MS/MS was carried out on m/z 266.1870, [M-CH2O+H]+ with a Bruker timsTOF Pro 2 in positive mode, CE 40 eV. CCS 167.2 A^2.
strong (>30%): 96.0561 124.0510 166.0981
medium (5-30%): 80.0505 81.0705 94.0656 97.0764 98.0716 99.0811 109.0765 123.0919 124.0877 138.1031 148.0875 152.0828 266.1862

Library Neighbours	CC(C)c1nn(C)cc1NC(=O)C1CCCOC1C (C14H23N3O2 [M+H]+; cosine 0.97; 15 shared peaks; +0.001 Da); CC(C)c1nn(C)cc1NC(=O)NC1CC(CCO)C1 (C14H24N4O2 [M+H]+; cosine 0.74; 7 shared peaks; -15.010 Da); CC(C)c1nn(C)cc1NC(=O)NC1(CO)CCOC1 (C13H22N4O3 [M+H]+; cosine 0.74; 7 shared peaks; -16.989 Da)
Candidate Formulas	C15H25N3O3 (+2.4 ppm), C13H27F2N3S (+3.1 ppm), C14H30ClNO3 (-3.8 ppm); 14 CHNOPSFCl formulas within 10 ppm
Formula	C15H25N3O3
Precursor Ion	C14H24N3O2+
Fragments	166.0981 C8H12N3O+, 124.0510 C5H6N3O+, 96.0561 C4H6N3+
Smiles	c1c(C(=O)N2CC(COC)OC(C)(C)C2)ncn1C(C)C
